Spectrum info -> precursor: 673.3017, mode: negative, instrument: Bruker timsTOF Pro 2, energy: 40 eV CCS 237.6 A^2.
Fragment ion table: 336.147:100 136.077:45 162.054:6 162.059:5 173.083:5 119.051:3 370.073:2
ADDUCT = [2M-H]-
FORMULA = C18H19N5O2
FRAGMENTS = 336.147 C18H18N5O2-, 173.083 C9H9N4-, 136.077 C8H10NO-
GROUPS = phenol; urea; benzene ring; pyridine; pyrazole
SMILES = CC(NC(=O)Nc1ccn(Cc2ccccn2)n1)c1cccc(O)c1
NAME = 1-[1-(3-hydroxyphenyl)ethyl]-3-{1-[(pyridin-2-yl)methyl]-1H-pyrazol-3-yl}urea
